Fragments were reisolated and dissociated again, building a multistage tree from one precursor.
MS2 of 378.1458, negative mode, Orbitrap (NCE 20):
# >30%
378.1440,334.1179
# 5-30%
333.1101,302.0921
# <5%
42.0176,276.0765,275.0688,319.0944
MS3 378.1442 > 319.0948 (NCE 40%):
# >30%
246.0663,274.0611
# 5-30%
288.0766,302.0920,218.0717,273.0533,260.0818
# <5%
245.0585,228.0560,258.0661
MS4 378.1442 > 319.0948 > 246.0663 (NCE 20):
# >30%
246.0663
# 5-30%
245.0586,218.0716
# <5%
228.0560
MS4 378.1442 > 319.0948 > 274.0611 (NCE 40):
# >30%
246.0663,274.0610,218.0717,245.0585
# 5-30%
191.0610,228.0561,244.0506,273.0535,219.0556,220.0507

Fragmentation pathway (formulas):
C21H20N3O4- -(C3H7O)-> C18H13N3O3- -(C3H5O2)-> C15H8N3O-
C21H20N3O4- -(C3H7O)-> C18H13N3O3- -(C2H5O)-> C16H8N3O2-
Anyone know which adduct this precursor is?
[M-H]-
Proposed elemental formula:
C21H21N3O4
Which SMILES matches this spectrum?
C#Cc1cccc(Nc2ncnc3cc(OCCOC)c(OCCO)cc23)c1
